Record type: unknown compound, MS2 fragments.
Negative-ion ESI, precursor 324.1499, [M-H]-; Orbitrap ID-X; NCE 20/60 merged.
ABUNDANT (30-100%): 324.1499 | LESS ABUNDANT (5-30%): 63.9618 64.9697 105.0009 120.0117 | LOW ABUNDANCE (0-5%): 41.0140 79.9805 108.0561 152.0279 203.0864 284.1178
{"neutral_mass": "325.1572", "formula": "C14H23N5O2S", "rdbe": "6", "groups": "tertiary amine, sulfonamide, piperidine", "smiles": "O=S(=O)(NC1CCCN(Cc2nnc3n2CCC3)C1)C1CC1", "name": "N-[1-({5H,6H,7H-pyrrolo[2,1-c][1,2,4]triazol-3-yl}methyl)piperidin-3-yl]cyclopropanesulfonamide"}
